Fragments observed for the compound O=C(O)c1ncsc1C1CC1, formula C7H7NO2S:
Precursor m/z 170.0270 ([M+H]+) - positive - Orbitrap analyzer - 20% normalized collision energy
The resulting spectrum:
high (30-100%): 124.0215 [C6H6NS+], 170.0271 [C7H8NO2S+] | mid (5-30%): 97.0106, 152.0165 [C7H6NOS+]
